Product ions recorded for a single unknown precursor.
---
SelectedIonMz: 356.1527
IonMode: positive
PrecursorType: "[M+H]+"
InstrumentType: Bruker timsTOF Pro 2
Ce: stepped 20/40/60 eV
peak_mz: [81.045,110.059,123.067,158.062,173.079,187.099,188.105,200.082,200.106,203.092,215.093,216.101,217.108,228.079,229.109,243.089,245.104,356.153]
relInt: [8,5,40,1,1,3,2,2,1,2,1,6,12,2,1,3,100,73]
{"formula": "C18H18FN5O2", "name": "5-({4-[(6-fluoropyridin-3-yl)methoxy]-3-methoxyphenyl}methyl)pyrimidine-2,4-diamine", "smiles": "c1cc(OCc2ccc(F)nc2)c(OC)cc1Cc1cnc(N)nc1N"}
